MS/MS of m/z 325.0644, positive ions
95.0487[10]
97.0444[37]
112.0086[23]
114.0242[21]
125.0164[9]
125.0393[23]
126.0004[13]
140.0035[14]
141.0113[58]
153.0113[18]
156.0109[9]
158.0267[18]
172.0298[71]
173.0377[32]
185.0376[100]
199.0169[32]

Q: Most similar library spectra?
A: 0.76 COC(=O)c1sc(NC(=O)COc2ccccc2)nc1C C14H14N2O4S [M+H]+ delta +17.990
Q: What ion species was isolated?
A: [M+H]+
Q: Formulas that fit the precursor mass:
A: C9H20Cl2FN2O3P (-0.4 ppm), C14H13FN2O4S (-2.7 ppm), C12H13ClN6OS (+3.4 ppm), C9H16F3O7P (-4.5 ppm); 46 CHNOPSFCl formulas within 5 ppm
Q: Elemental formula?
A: C14H13FN2O4S
Q: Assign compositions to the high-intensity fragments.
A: 199.0169 C7H7N2O3S+; 185.0376 C7H9N2O2S+; 173.0377 C6H9N2O2S+; 172.0298 C6H8N2O2S+; 141.0113 C5H5N2OS+; 125.0393 C7H6FO+; 112.0086 C4H4N2S+; 97.0444 C6H6F+
Q: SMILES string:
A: COC(=O)c1sc(NC(=O)COc2ccccc2F)nc1C
Q: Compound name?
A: methyl 2-{[(2-fluorophenoxy)acetyl]amino}-4-methyl-1,3-thiazole-5-carboxylate
Q: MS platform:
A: Orbitrap ID-X
Q: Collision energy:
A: NCE 60%
